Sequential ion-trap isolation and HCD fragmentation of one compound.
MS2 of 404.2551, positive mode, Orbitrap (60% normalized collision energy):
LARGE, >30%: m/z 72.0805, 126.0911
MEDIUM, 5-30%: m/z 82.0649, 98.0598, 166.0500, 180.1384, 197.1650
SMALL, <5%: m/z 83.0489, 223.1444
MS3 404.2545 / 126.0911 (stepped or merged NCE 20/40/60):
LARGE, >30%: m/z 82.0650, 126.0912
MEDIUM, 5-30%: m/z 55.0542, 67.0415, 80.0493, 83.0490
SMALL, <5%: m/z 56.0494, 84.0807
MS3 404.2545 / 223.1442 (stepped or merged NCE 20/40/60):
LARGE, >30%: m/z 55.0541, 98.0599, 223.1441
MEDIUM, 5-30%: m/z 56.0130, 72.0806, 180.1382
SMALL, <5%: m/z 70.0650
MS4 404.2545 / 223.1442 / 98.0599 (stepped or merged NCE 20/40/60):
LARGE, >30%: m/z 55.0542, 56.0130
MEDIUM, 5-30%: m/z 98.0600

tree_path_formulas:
C22H34N3O4+, minus C15H22N2O3 gives C7H12NO+
C22H34N3O4+, minus C10H15NO2 gives C12H19N2O2+, minus C7H11NO gives C5H8NO+
What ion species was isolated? [M+H]+. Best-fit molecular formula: C22H33N3O4. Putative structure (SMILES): Cc1[nH]c(C(=O)N2CCC(CC(=O)N3CCCC3)CC2)c(C)c1C(=O)OC(C)C. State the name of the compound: PROPAN-2-YL 2,4-DIMETHYL-5-{4-[2-OXO-2-(PYRROLIDIN-1-YL)ETHYL]PIPERIDINE-1-CARBONYL}-1H-PYRROLE-3-CARBOXYLATE.
